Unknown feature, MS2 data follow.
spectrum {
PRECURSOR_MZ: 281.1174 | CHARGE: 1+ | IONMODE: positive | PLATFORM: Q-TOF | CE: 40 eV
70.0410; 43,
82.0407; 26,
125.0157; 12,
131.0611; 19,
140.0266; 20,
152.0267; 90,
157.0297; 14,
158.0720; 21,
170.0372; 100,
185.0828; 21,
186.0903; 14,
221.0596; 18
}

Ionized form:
[M+H]+
Neutral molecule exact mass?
280.1091
Formula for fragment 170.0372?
C8H9ClNO+
Q: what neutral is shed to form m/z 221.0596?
C3H8O
Which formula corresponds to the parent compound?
C13H17ClN4O
Determine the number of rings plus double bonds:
7
What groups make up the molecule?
alcohol; aniline nitrogen; benzene ring; aryl chloride
Q: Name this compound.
[2-chloro-3-({[1-(propan-2-yl)-1H-1,2,4-triazol-5-yl]methyl}amino)phenyl]methanol
Inferred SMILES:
CC(C)n1ncnc1CNc1cccc(CO)c1Cl
